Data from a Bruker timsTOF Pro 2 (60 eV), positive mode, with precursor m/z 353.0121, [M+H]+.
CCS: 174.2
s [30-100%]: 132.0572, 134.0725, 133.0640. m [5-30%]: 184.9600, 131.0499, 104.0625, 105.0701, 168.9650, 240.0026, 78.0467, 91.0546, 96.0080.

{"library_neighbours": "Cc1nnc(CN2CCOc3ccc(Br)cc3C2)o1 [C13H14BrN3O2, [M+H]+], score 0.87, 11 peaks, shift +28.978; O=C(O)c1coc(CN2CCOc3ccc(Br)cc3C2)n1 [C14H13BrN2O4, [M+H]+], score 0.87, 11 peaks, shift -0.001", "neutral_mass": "352.0059", "formula": "C14H13BrN2O4", "diagnostic_ions": "91.0546 = benzyl/tropylium", "smiles": "O=C(O)c1coc(CN2CCOc3cc(Br)ccc3C2)n1", "name": "2-[(8-bromo-2,3,4,5-tetrahydro-1,4-benzoxazepin-4-yl)methyl]-1,3-oxazole-4-carboxylic acid"}
